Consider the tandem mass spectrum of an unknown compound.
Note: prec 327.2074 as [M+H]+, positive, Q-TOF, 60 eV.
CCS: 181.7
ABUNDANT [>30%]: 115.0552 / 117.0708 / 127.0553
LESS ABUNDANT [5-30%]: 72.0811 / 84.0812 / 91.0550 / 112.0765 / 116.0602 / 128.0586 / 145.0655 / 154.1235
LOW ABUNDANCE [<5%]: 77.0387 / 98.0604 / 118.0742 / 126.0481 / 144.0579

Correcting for [M+H]+, the parent compound comes out at 327.2074 - 1.0073 = 326.2001 Da.
Formula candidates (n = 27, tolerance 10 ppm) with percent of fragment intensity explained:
C13H26N8S 0.0 ppm, 47%
C11H28FN6O2P +1.8 ppm, 72%
C20H26N2O2 +2.1 ppm, 96%
C13H23FN8O +6.9 ppm, 57%
Looks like C20H26N2O2 is the answer: fragments fit, +2.1 ppm, RDBE 9.
Interpretation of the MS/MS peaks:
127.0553 C10H7+, loss of C10H20N2O2
117.0708 C9H9+, loss of C11H18N2O2
115.0552 C9H7+, loss of C11H20N2O2
112.0765 C6H10NO+, loss of C14H17NO
91.0550 C7H7+, loss of C13H20N2O2; benzyl/tropylium
84.0812 C5H10N+, loss of C15H17NO2; tetrahydropyridinium (piperidine type)
72.0811 C4H10N+, loss of C16H17NO2
Explained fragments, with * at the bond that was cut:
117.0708 *C1CC1c1ccccc1
115.0552 *C1CC1c1ccccc1
91.0550 *C(*)c1ccccc1
84.0812 *C1CCCN(*)C1
Identified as O=C(C1CCCN(C(=O)C2CC2c2ccccc2)C1)N1CCCC1 (molecular formula C20H26N2O2).
Some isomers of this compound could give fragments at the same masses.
